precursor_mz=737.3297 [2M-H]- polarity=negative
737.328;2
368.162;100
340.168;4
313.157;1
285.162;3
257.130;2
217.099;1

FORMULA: C20H23N3O4
RDBE: 11
SMILES: O=C(C1CCCN1C(=O)c1ccccc1)N1CCC(c2cc(O)no2)CC1
INSTRUMENT: Bruker timsTOF Pro 2
COLLISION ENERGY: 20/40/60 eV combined
CCS: 265.7
